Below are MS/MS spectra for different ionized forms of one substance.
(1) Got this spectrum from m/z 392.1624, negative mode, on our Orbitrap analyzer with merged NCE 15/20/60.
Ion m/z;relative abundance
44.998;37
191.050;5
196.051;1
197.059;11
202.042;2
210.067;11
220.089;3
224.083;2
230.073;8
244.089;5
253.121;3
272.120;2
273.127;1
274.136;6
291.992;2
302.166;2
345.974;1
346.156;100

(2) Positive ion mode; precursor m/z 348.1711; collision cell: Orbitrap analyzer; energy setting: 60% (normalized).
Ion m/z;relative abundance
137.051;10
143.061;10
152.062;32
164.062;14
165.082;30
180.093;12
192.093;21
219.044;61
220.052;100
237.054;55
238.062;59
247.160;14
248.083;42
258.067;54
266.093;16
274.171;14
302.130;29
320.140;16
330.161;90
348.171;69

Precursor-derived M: 347.1642 from 392.1624 as [M+HCOO]-; 347.1638 from 348.1711 as [M+H]+.
- State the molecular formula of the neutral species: C18H22FN3O3
- Annotated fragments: from the [M+H]+ precursor, 330.161 C18H21FN3O2+; 258.067 C13H9FN3O2+; 248.083 C12H11FN3O2+; 238.062 C10H9FN3O3+; 220.052 C10H7FN3O2+
- Any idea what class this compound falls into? Organoheterocyclic compounds > Quinolines and derivatives > Quinoline carboxylic acids
- Structure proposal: CCn1cc(C(=O)O)c(=O)c2c(N)c(F)c(NC3CCCCC3)cc21
